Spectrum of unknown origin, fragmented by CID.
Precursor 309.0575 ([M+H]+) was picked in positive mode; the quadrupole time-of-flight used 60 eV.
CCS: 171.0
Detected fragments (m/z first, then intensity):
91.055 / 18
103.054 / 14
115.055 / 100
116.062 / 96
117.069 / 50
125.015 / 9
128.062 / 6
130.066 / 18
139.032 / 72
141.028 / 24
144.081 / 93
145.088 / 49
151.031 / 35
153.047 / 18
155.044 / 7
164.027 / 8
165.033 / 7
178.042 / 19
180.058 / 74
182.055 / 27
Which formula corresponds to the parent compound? C13H13ClN4OS
Canonical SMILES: n1csc(NC(=O)CN2CCc3ccc(Cl)cc3C2)n1
